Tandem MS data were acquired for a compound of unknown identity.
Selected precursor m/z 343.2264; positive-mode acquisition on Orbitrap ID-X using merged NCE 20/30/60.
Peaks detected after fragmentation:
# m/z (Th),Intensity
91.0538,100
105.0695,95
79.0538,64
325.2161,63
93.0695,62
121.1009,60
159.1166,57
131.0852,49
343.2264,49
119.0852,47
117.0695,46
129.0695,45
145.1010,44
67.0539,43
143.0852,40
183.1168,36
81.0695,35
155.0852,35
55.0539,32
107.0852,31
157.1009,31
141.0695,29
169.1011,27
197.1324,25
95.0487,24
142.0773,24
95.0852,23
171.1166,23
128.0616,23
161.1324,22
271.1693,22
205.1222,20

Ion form [M+H-H2O]+; neutral M computed as 343.2264 + 17.0033 = 360.2297.
Only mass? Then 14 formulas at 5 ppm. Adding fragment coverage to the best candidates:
C22H32O4 -1.0 ppm, 100%
C16H33N4O3P +1.8 ppm, 77%
C15H32N6O2S -2.9 ppm, 74%
Consensus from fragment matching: C22H32O4 (-1.0 ppm error, RDBE 7).
Sub-formulas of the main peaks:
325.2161 C22H29O2+, loss of water (H2O)
159.1166 C12H15+, loss of C10H16O3
131.0852 C10H11+, loss of C12H20O3
121.1009 C9H13+, loss of C13H18O3
119.0852 C9H11+, loss of C13H20O3
105.0695 C8H9+, loss of C14H22O3
93.0695 C7H9+, loss of C15H22O3
91.0538 C7H7+, loss of C15H24O3
79.0538 C6H7+, loss of C16H24O3
Assign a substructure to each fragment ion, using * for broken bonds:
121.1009 *C=CC(*)C(C)CC#CC
119.0852 *C=CC(*)C(C)CC#CC
93.0695 *C(*)C(C)CC#CC
91.0538 *C(*)C(C)CC#CC
Compound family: Fatty Acyls / Eicosanoids
Thus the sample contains Iloprost (C22H32O4), drawn as CC#CCC(C)C(O)C=CC1C(O)CC2CC(=CCCCC(=O)O)CC21.
